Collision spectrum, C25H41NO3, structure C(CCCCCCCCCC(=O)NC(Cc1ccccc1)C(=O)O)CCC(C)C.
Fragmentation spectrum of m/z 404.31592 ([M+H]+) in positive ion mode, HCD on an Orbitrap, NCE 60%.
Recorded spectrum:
(131.04880,24)[C9H7O+] (120.08050,1000)[C8H10N+] (103.05390,67)[C8H7+] (95.08534,22)[C7H11+] (81.06963,24)[C6H9+] (57.06969,53)[C4H9+]
